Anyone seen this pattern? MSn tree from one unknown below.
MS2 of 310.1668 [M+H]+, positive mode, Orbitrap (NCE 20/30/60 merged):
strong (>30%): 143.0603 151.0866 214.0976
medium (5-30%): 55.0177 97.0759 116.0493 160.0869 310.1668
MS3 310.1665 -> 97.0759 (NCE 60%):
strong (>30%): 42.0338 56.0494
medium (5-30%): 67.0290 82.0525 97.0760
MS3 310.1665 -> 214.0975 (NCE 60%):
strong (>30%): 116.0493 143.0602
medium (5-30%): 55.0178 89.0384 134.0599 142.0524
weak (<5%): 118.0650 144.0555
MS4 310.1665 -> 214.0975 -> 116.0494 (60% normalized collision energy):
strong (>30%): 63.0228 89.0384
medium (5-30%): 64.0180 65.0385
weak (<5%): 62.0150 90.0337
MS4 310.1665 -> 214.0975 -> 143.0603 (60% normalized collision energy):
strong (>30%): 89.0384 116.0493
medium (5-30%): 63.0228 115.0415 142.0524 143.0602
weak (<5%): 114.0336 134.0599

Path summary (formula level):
C17H20N5O+ -(C12H11N3O)-> C5H9N2+
C17H20N5O+ -(C5H8N2)-> C12H12N3O+ -(C4H6N2O)-> C8H6N+
C17H20N5O+ -(C5H8N2)-> C12H12N3O+ -(C3H5NO)-> C9H7N2+
FORMULA: C17H19N5O
SMILES: c12ccccc1c(C=NNC(=O)CCn1nc(C)cc1C)c[nH]2
